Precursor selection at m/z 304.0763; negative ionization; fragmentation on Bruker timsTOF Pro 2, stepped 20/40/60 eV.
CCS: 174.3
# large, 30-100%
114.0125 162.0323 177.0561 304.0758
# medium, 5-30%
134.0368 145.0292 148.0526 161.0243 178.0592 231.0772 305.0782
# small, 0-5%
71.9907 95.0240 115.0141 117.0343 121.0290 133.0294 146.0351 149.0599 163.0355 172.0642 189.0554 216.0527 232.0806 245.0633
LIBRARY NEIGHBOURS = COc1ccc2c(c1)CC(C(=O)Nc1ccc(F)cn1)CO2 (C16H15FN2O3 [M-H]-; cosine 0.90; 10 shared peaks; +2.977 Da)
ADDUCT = [M-H]-
NEUTRAL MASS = 305.0834
FORMULA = C14H15N3O3S
SMILES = O(C)c1ccc2c(c1)CC(C(=O)Nc1nc(C)ns1)CO2
